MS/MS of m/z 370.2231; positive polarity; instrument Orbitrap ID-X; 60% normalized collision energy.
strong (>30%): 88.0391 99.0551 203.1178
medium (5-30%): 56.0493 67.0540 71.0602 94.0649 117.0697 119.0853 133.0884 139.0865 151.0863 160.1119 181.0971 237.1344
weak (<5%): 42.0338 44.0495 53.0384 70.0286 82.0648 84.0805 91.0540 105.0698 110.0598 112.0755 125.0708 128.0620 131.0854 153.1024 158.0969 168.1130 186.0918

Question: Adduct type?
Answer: [M+H]+
Question: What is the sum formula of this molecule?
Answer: C20H27N5O2
Question: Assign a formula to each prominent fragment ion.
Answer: 203.1178 C12H15N2O+, 160.1119 C11H14N+, 119.0853 C9H11+, 99.0551 C4H7N2O+, 56.0493 C3H6N+
Question: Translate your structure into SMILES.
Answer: Cc1noc(C2CCCN(C(=O)NCCN3CCc4ccccc4C3)C2)n1
